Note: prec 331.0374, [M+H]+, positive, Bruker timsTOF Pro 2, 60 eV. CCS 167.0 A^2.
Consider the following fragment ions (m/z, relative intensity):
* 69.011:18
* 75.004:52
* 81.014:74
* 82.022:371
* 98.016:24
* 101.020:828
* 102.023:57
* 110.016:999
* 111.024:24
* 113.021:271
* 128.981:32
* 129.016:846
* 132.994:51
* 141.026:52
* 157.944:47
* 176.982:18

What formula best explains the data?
C10H10F4N2O4S
Anyone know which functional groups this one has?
amide; sulfonamide; benzene ring; trifluoromethyl; aryl fluoride
Annotated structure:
FC(F)(F)Oc1cccc(F)c1S(=O)(=O)NC(C)C(N)=O
